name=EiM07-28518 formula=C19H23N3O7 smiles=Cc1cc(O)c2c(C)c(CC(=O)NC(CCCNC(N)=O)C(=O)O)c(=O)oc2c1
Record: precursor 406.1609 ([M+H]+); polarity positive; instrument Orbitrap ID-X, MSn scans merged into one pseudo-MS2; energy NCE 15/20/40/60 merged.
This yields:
203.0702	100	C12H11O3+
231.0650	72	C13H11O4+
175.0754	25	C11H11O2+
91.0542	14
389.1346	11	C19H21N2O7+
144.0569	7	C10H8O+
116.0620	7
119.0855	7
115.0542	7
132.0569	6	C9H8O+
129.0698	5	C10H9+
147.0804	4	C10H11O+
